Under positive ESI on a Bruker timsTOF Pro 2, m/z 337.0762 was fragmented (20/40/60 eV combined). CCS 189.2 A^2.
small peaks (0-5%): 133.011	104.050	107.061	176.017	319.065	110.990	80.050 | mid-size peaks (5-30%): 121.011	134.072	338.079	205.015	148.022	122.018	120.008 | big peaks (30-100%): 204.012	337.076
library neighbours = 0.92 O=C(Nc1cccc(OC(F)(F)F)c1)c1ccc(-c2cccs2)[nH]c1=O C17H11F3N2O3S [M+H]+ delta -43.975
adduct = [M+H]+
formula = C17H12N4O2S
smiles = c1cc(-c2cccs2)[nH]c(=O)c1C(=O)Nc1ccc2[nH]ncc2c1
name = N-(1H-indazol-5-yl)-2-oxo-6-(thiophen-2-yl)-1,2-dihydropyridine-3-carboxamide
